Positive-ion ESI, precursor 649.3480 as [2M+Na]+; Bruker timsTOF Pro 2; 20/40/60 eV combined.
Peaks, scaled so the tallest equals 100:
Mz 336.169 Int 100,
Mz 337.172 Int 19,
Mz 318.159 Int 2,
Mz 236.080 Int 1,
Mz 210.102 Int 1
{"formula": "C18H23N3O2", "smiles": "Cc1ccc(-n2nc(NC(=O)C(C)(O)C3CCC3)cc2C)cc1"}
